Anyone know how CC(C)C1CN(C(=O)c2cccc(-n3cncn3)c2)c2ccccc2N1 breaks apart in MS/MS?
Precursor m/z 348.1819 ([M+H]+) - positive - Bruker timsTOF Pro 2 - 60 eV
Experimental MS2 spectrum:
76.0314 (6%) C6H4+ / 89.0391 (3%) C7H5+ / 90.0343 (97%) C6H4N+ / 92.0497 (8%) C6H6N+ / 104.0263 (4%) / 117.0452 (100%) C7H5N2+ / 119.0604 (9%) C7H7N2+ / 131.0607 (7%) C8H7N2+ / 132.0685 (32%) C8H8N2+ / 133.0764 (67%) C8H9N2+ / 144.0560 (34%) C8H6N3+ / 145.0507 (92%) / 172.0512 (13%) C9H6N3O+ / 206.0807 (3%) / 218.0738 (3%) / 234.0799 (4%) / 235.0889 (4%) C15H11N2O+ / 236.0837 (5%) C14H10N3O+ / 260.0821 (4%) C16H10N3O+
